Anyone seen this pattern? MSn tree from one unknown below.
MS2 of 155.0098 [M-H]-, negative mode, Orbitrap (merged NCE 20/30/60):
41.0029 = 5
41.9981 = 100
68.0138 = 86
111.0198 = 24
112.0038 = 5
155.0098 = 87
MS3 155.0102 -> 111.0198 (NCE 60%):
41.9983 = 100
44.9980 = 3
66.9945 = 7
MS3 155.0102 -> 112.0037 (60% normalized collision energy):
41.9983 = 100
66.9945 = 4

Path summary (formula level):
C5H3N2O4- -(CO2)-> C4H3N2O2-
C5H3N2O4- -(CHNO)-> C4H2NO3-
Which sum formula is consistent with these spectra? C5H4N2O4
Class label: Pyrimidines and pyrimidine derivatives
Give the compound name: 2,4-Dihydroxypyrimidine-5-carboxylic acid
Suggested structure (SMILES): O=C(O)c1c[nH]c(=O)[nH]c1=O
The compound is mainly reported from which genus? Stevia
